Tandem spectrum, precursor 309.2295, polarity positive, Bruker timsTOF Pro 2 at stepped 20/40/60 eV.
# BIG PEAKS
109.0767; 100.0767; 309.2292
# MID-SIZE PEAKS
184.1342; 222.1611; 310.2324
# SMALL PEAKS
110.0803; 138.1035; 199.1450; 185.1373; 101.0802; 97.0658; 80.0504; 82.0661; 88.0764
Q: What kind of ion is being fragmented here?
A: [M+H]+
Q: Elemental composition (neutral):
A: C16H28N4O2
Q: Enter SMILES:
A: Cc1cnn(C)c1CNCC1(N2CCOCC2)CCCOC1
